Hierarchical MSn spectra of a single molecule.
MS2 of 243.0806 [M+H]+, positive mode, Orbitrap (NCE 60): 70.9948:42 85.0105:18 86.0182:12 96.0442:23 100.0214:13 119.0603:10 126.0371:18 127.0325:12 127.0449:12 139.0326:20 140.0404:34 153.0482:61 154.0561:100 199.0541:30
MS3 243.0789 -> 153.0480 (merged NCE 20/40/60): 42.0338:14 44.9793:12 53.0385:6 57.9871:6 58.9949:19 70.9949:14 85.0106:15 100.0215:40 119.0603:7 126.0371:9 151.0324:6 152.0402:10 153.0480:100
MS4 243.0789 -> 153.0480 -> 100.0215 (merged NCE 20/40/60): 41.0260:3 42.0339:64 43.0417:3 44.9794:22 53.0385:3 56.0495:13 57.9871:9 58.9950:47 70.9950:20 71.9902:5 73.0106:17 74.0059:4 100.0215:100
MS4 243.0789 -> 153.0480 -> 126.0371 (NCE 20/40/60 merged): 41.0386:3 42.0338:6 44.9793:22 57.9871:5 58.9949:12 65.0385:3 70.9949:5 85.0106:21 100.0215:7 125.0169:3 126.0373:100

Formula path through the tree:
C10H15N2O3S+ -(C3H6O3)-> C7H9N2S+ -(C3H3N)-> C4H6NS+
C10H15N2O3S+ -(C3H6O3)-> C7H9N2S+ -(CHN)-> C6H8NS+
FORMULA: C10H14N2O3S
SMILES: Cc1nc(N2CCOCC2)sc1CC(=O)O
